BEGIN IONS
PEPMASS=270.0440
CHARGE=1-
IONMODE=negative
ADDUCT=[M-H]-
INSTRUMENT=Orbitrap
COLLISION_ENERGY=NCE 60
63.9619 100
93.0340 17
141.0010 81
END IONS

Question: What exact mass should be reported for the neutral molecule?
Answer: 271.0514
Question: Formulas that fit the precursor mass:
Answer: C11H13NO5S (-0.6 ppm), C13H10N3O2P (+0.8 ppm), C6H12Cl2FN7 (-0.9 ppm), C6H14ClN5O3S (+2.5 ppm), C12H14FNOS2 (+4.4 ppm); 15 CHNOPSFCl formulas within 5 ppm
Question: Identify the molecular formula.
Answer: C11H13NO5S
Question: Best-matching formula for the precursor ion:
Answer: C11H12NO5S-
Question: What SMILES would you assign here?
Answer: O=C(O)C1CC(O)CN1S(=O)(=O)c1ccccc1
